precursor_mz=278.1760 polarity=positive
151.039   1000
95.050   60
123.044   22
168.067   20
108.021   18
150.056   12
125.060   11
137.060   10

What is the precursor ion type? [M+H]+. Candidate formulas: C13H24FNO4 (-0.8 ppm), C16H23NO3 (+3.4 ppm), C14H20FN5 (-5.6 ppm), C11H24ClN5O (+6.4 ppm); 10 CHNOPSFCl formulas within 10 ppm. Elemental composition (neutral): C16H23NO3. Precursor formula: C16H24NO3+. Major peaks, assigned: 151.039 C8H7O3+; 95.050 C6H7O+. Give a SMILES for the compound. COc1ccc(C(=O)NCC2CC2)c(OCC(C)C)c1. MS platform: Bruker timsTOF Pro 2. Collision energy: 40 eV. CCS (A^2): 169.1.
